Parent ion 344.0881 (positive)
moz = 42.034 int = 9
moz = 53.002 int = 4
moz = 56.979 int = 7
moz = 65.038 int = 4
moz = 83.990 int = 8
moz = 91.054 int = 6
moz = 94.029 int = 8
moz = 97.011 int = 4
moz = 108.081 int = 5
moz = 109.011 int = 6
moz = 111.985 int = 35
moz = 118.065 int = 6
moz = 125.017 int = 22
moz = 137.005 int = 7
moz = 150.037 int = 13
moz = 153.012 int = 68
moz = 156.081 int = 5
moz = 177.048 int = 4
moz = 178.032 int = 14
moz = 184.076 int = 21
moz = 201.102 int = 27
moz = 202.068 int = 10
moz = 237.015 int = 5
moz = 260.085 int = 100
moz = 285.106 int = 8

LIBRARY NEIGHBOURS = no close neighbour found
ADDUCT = [M+H]+
NEUTRAL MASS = 343.0813
CANDIDATE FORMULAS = C9H18F5N3OS2 (-0.9 ppm), C9H19ClN5O5P (-1.2 ppm), C17H17N3OS2 (-1.4 ppm), C14H15F2N3O3S (+1.8 ppm), C11H19ClF5NOS (+3.6 ppm); 46 CHNOPSFCl formulas within 5 ppm
FORMULA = C17H17N3OS2
RDBE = 11
GROUPS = amide; benzene ring; thiophene
SMILES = CC1=C(C(=O)Nc2ccccc2C)C(c2cccs2)NC(=S)N1
NAME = 6-methyl-N-(2-methylphenyl)-4-(2-thienyl)-2-thioxo-1,2,3,4-tetrahydro-5-pyrimidinecarboxamide
INSTRUMENT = Orbitrap ID-X, MSn scans merged into one pseudo-MS2
COLLISION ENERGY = NCE 15/20/40/60 merged
